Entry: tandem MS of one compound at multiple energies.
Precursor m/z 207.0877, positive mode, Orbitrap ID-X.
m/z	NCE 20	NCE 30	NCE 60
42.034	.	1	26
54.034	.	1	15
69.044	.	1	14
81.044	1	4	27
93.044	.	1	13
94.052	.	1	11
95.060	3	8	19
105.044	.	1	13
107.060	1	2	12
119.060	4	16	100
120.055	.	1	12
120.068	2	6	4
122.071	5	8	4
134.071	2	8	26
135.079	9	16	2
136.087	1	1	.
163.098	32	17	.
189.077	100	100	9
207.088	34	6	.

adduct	[M+H]+
fragments	189.077 C9H9N4O+, 163.098 C8H11N4+, 107.060 C6H7N2+, 105.044 C6H5N2+, 95.060 C5H7N2+, 94.052 C5H6N2+, 93.044 C5H5N2+, 81.044 C4H5N2+
formula	C9H10N4O2
smiles	Cc1nn(C)c(-n2cccn2)c1C(=O)O
